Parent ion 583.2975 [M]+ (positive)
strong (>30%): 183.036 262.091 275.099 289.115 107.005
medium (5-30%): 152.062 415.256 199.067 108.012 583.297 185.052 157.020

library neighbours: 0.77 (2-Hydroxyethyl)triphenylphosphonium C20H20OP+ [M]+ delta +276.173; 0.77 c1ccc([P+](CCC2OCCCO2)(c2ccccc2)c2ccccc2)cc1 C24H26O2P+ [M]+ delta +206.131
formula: C37H44O4P+
smiles: COc1cc(C(=O)OCCCCCCCCCCC[P+](c2ccccc2)(c2ccccc2)c2ccccc2)ccc1O
instrument: Orbitrap ID-X, MSn scans merged into one pseudo-MS2
collision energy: merged NCE 20/40/60
